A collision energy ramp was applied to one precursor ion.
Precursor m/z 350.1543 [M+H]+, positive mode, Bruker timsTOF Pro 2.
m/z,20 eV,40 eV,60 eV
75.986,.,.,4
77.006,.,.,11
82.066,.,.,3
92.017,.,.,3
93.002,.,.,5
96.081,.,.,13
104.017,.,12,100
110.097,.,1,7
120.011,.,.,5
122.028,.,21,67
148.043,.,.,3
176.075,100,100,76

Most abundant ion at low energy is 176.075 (C7H14NO2S+); at high energy it is 104.017 (C3H6NOS+).
Q: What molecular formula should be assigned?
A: C17H23N3O3S
Q: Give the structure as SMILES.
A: CC1CCS(=O)(=O)CCN1Cc1nc(CCc2ccccc2)no1
